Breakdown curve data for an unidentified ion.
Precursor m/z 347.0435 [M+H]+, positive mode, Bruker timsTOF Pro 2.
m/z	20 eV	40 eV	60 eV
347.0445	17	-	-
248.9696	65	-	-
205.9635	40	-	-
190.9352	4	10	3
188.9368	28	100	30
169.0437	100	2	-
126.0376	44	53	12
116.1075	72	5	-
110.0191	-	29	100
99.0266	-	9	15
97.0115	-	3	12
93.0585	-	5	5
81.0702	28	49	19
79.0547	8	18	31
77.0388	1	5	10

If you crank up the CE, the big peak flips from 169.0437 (C7H9N2OS+) to 110.0191 (C6H6S+).
1. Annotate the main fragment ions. 248.9696 C7H10BrN2OS+, 205.9635 C6H9BrNS+, 188.9368 C6H6BrS+, 169.0437 C7H9N2OS+, 126.0376 C6H8NS+, 116.1075 C6H14NO+, 110.0191 C6H6S+, 99.0266 C5H7S+
2. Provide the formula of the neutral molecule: C13H19BrN2O2S
3. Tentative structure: O=C(NCCc1ccc(Br)s1)NC1(CCO)CCC1
4. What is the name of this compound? 1-[2-(5-bromothiophen-2-yl)ethyl]-3-[1-(2-hydroxyethyl)cyclobutyl]urea
